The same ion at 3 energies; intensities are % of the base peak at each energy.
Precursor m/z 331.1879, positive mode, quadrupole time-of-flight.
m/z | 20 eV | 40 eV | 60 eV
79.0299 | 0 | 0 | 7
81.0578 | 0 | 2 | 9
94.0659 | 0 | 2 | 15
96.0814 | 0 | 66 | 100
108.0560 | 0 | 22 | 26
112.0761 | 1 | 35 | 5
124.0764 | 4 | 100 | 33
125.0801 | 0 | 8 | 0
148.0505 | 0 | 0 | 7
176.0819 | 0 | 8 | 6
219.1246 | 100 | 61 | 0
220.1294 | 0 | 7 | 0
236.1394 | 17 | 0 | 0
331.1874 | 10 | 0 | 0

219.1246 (C11H15N4O+) dominates at low energy and 96.0814 (C6H10N+) at high energy.
{"adduct": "[M+H]+", "fragments": "236.1394 C12H18N3O2+, 219.1246 C11H15N4O+, 124.0764 C7H10NO+, 112.0761 C6H10NO+, 108.0560 C5H6N3+, 96.0814 C6H10N+, 94.0659 C6H8N+", "formula": "C16H22N6O2", "smiles": "CCCc1noc(CN2CCC(C(=O)Nc3ncccn3)CC2)n1"}
